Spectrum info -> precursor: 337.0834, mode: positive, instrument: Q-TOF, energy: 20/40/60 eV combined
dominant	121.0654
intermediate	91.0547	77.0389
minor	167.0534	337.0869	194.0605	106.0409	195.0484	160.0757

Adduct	[M+H]+
Candidate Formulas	C12H18Cl2N4O3 (+1.6 ppm), C13H15F3N2O3S (+1.7 ppm), C13H10F2N6O3 (-6.3 ppm), C7H16Cl2F2N8O (-9.2 ppm); 105 CHNOPSFCl formulas within 10 ppm
Formula	C13H15F3N2O3S
Precursor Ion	C13H16F3N2O3S+
Groups	amide, imide, methoxy, urea, thioether, benzene ring, trifluoromethyl
Smiles	COc1cccc(CSCC(=O)NC(=O)NCC(F)(F)F)c1
